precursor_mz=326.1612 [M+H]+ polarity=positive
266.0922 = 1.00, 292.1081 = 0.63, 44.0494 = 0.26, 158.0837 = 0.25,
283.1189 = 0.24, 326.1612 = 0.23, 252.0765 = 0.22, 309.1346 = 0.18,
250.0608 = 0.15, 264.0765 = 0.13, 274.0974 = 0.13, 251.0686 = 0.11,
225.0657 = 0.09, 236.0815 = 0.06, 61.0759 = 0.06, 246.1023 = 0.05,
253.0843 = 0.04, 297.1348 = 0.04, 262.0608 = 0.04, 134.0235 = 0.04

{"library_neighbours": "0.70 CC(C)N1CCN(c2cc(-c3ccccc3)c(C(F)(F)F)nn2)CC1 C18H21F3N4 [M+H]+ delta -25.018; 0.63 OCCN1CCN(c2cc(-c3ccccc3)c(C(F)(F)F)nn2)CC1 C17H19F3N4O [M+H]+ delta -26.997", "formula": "C17H19N5O2", "fragments": "309.1346 C17H17N4O2+, 292.1081 C17H14N3O2+, 283.1189 C15H15N4O2+, 266.0922 C15H12N3O2+, 252.0765 C14H10N3O2+, 250.0608 C14H8N3O2+, 158.0837 C10H10N2+, 44.0494 C2H6N+", "neutral_losses": "H3N (ammonia) to 309.1346", "name": "Pixantrone", "smiles": "NCCNc1ccc(NCCN)c2c1C(=O)c1ccncc1C2=O", "instrument": "Orbitrap ID-X", "collision_energy": "merged NCE 20/30/60"}
